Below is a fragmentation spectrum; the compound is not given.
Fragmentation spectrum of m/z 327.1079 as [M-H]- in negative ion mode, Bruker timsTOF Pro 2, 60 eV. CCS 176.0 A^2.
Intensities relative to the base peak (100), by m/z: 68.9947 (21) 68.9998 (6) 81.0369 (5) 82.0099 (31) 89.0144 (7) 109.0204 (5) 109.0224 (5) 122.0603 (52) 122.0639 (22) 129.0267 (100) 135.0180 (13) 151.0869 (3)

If [M-H]- is correct, the neutral compound is 327.1079 + 1.0073 = 328.1152 Da.
The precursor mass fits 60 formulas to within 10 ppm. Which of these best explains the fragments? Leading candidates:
C14H15F3N4O2 +1.4 ppm, 100%
C10H25N4O2PS2 -1.5 ppm, 97%
C11H16F4N4O3 -2.1 ppm, 97%
Top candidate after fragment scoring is C14H15F3N4O2 at +1.4 ppm with RDBE 8.
Peak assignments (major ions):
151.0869 C8H11N2O-, loss of C6H3F3N2O
135.0180 C4H2F3N2-, loss of C10H12N2O2
129.0267 C5H3F2N2-, loss of C9H11FN2O2
122.0603 C7H8NO-, loss of C7H6F3N3O
109.0204 C5H2FN2-, loss of C9H12F2N2O2
89.0144 C5HN2-, loss of C9H13F3N2O2
68.9947 CF3-, loss of C13H14N4O2
The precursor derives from N-[(4,6-dimethyl-2-oxo-1,2-dihydropyridin-3-yl)methyl]-2-[3-(trifluoromethyl)-1H-pyrazol-1-yl]acetamide (C14H15F3N4O2), SMILES Cc1cc(C)c(CNC(=O)Cn2ccc(C(F)(F)F)n2)c(=O)[nH]1.
